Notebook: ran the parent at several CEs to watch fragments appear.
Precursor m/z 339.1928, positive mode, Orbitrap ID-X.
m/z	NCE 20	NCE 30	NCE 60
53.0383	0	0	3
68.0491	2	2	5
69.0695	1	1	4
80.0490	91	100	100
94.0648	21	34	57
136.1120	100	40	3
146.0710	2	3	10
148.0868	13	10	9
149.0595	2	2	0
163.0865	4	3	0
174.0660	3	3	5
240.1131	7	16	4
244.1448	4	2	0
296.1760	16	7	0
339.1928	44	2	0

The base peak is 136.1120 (C9H14N+) when the collision energy is low and 80.0490 (C5H6N+) when it is high.
{"adduct": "[M+H]+", "fragments": "136.1120 C9H14N+; 94.0648 C6H8N+; 80.0490 C5H6N+", "formula": "C18H22N6O", "smiles": "Cc1nnnn1-c1cccc(NC(=O)C(CC(C)C)n2cccc2)c1"}
